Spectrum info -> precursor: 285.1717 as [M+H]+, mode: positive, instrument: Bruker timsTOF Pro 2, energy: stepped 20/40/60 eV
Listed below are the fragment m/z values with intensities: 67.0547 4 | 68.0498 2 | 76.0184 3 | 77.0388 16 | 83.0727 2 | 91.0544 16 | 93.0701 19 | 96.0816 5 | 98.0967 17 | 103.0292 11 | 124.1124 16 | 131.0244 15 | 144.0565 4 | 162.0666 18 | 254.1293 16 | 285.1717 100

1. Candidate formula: C16H20N4O
2. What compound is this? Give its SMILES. CN(C(=O)c1cnccc1C#N)C1CC2CCC(C1)N2C
3. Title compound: 4-cyano-N-methyl-N-{8-methyl-8-azabicyclo[3.2.1]octan-3-yl}pyridine-3-carboxamide
